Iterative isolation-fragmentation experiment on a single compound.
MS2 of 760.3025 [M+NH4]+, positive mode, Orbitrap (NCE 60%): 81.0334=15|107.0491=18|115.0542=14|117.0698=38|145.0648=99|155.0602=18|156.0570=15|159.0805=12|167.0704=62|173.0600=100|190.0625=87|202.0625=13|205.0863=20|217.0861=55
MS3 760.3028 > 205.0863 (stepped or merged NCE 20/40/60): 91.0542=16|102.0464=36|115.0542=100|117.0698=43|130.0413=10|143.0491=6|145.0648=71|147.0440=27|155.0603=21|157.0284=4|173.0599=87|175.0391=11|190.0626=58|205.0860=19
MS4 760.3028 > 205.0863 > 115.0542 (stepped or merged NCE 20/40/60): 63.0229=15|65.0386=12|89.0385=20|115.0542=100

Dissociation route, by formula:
C34H50NO18+ -(C22H37NO15)-> C12H13O3+ -(C3H6O3)-> C9H7+
- Composition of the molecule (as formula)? C34H46O18
- Assigned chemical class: Lignan glycosides
- NP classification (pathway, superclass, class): Shikimates and Phenylpropanoids; Lignans; Furofuranoid lignans
- Structural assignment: COc1cc(C2OCC3C(c4cc(OC)c(OC5OC(CO)C(O)C(O)C5O)c(OC)c4)OCC23)cc(OC)c1OC1OC(CO)C(O)C(O)C1O
- Exam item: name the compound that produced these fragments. Liriodendrin
- Which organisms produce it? Eleutherococcus senticosus, Viscum album, Kalopanax septemlobus and others
